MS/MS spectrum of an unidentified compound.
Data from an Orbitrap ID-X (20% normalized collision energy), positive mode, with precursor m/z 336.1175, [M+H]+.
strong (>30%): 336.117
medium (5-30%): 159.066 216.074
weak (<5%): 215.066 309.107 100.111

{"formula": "C14H12F3N7", "smiles": "CN(c1nccc(C(F)(F)F)n1)C1CN(c2nccnc2C#N)C1"}
